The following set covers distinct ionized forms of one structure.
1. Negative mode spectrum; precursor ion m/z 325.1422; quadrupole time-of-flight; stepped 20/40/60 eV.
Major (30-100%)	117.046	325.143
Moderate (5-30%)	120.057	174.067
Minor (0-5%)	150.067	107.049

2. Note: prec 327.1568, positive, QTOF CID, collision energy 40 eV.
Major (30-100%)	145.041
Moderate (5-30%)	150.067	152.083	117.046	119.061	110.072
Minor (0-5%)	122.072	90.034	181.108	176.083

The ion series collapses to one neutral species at 326.1495 from 325.1422 as [M-H]-; 326.1495 from 327.1568 as [M+H]+.
{"formula": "C16H18N6O2", "fragments": "from the [M+H]+ precursor, 152.083 C7H10N3O+, 150.067 C7H8N3O+, 145.041 C8H5N2O+, 119.061 C7H7N2+, 117.046 C7H5N2+", "smiles": "CN(CC1OCCC1c1ncn[nH]1)C(=O)c1cnc2ccccn12"}
